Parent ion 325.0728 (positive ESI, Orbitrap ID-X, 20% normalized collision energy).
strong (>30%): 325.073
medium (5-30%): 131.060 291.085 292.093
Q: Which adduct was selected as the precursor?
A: [M+H]+
Q: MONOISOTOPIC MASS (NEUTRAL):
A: 324.0657
Q: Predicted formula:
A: C14H11F3N4S
Q: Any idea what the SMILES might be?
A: Cc1cc(C(F)(F)F)nc(SCc2nc3ccccc3[nH]2)n1
